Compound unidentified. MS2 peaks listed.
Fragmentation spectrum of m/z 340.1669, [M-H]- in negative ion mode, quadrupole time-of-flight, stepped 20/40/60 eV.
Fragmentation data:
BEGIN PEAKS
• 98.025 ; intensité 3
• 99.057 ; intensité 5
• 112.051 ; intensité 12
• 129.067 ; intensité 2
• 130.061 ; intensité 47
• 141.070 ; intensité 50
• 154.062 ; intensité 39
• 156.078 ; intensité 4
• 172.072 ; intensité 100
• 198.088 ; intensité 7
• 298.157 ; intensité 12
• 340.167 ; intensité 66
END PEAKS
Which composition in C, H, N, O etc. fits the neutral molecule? C19H23N3O3
Resolved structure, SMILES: CC(=O)NCC(=O)NCC(=O)NC(C)Cc1ccc2ccccc2c1
